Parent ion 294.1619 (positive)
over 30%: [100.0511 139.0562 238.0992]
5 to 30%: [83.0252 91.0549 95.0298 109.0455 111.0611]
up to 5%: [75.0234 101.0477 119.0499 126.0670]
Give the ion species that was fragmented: [M+H]+
Which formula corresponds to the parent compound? C15H20FN3O2
Peak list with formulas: 238.0992 C11H13FN3O2+; 139.0562 C8H8FO+; 111.0611 C7H8F+; 109.0455 C7H6F+; 100.0511 C3H6N3O+; 95.0298 C6H4F+; 75.0234 C6H3+
Assigned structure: Cc1nn(C(C)(C)C)c(=O)n1CCOc1ccc(F)cc1
Instrument: Bruker timsTOF Pro 2
Energy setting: 20/40/60 eV combined
Collision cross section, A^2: 168.0
